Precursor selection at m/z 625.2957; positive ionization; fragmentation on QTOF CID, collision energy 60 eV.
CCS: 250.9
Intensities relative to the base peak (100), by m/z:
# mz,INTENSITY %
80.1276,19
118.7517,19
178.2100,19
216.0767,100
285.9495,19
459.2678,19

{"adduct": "[2M+Na]+", "formula": "C15H19N5O2", "groups": "amide; pyridine; pyrazole", "smiles": "CCc1[nH]ncc1C(=O)N(C)CC(=O)Nc1cc(C)ccn1", "name": "2-[1-(5-ethyl-1H-pyrazol-4-yl)-N-methylformamido]-N-(4-methylpyridin-2-yl)acetamide"}
